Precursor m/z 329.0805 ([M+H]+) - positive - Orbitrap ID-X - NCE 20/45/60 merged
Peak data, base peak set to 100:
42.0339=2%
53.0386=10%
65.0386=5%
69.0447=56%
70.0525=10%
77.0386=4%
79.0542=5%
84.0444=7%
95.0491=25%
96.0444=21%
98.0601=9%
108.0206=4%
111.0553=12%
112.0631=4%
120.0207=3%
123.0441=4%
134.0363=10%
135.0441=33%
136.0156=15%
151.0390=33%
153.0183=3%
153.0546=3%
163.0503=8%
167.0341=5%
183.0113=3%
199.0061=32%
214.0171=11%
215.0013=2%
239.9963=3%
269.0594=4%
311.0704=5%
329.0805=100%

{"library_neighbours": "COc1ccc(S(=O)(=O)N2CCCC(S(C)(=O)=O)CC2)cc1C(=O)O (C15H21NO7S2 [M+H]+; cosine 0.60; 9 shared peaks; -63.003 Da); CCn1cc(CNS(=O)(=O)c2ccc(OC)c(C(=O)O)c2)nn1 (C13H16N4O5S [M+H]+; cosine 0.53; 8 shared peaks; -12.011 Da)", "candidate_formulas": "C11H10F2N6O4 (+0.2 ppm), C13H22ClFO2S2 (-0.5 ppm), C9H13ClN10S (-0.5 ppm), C13H16N2O6S (+1.0 ppm), C14H9FN6O3 (+3.7 ppm); 48 CHNOPSFCl formulas within 5 ppm", "formula": "C13H16N2O6S", "smiles": "COc1ccc(S(=O)(=O)NC2CC(=O)N(C)C2)cc1C(=O)O"}
